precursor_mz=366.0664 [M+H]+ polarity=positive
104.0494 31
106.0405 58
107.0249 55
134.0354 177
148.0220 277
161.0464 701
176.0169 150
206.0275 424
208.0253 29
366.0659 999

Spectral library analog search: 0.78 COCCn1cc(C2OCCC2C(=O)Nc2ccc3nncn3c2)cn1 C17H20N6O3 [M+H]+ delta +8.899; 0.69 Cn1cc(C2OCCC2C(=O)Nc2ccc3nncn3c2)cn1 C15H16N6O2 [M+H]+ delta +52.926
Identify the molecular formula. C17H11N5O3S
What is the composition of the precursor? C17H12N5O3S+
Which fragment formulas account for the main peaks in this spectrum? 206.0275 C10H8NO2S+, 176.0169 C9H6NOS+, 161.0464 C7H5N4O+, 148.0220 C8H6NS+
Identify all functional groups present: amide, benzene ring, pyridine, thiazole
Deduced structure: c1nnc2ccc(NC(=O)c3csc(-c4ccc5c(c4)OCO5)n3)cn12
MS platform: Bruker timsTOF Pro 2
CE: 20/40/60 eV combined
Collision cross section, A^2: 191.1
